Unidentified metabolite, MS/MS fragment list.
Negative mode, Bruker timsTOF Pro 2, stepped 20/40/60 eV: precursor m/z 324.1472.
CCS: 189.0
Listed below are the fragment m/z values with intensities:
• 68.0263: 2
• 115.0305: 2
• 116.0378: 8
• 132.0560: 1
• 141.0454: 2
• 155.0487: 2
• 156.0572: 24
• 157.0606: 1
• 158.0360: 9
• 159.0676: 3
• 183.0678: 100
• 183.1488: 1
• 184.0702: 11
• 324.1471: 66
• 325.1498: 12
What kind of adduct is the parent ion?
[M-H]-
Which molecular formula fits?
C17H19N5O2
Rings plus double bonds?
11
Give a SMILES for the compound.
CCC(CC)c1cc(C(=O)Nc2cccc(-n3cnnc3)c2)on1
Chemical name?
3-(pentan-3-yl)-N-[3-(4H-1,2,4-triazol-4-yl)phenyl]-1,2-oxazole-5-carboxamide
